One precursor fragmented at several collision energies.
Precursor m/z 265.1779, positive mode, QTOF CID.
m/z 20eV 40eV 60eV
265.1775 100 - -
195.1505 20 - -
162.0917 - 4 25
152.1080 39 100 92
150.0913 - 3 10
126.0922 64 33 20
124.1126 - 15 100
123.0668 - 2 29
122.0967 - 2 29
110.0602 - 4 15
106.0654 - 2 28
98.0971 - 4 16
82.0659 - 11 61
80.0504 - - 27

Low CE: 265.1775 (C12H21N6O+) most intense. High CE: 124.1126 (C8H14N+) most intense.
Adduct: [M+H]+
Formula: C12H20N6O
Smiles: CN(C)CC1(C(=O)N2CCCC2c2nnn[nH]2)CC1
